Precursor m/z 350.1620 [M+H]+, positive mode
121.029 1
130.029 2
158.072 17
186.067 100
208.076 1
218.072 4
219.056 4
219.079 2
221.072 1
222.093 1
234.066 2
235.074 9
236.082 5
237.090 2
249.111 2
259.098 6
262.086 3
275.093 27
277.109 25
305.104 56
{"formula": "C19H19N5O2", "precursor_ion": "C19H20N5O2+", "fragments": "305.104 C17H13N4O2+; 277.109 C16H13N4O+; 275.093 C16H11N4O+; 186.067 C10H8N3O+; 158.072 C9H8N3+", "groups": "amide; benzene ring", "smiles": "Cc1nc(-c2cccc(C(=O)Nc3cccc(C(=O)N(C)C)c3)c2)n[nH]1", "instrument": "Bruker timsTOF Pro 2", "collision_energy": "40 eV", "ccs": "181.0"}
